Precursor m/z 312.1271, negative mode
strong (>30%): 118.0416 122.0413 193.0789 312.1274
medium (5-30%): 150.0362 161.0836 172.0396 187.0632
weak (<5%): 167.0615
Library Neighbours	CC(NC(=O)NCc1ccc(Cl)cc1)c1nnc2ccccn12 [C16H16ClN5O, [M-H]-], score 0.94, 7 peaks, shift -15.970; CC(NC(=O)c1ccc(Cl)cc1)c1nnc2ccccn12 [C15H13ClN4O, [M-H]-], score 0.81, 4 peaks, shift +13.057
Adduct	[M-H]-
Neutral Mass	313.1339
Candidate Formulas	C16H16FN5O (+1.6 ppm), C19H15N5 (+5.2 ppm), C16H19N5S (-5.6 ppm), C11H25ClN3O3P (+6.9 ppm), C13H20FN5OS (-9.2 ppm); 33 CHNOPSFCl formulas within 10 ppm
Formula	C16H16FN5O
Fragments	193.0789 C10H10FN2O-; 187.0632 C9H7N4O-; 150.0362 C8H5FNO-; 122.0413 C7H5FN-; 118.0416 C6H4N3-
Smiles	CC(NC(=O)NCc1ccc(F)cc1)c1nnc2ccccn12
Instrument	Bruker timsTOF Pro 2
Collision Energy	20 eV
Ccs	173.3
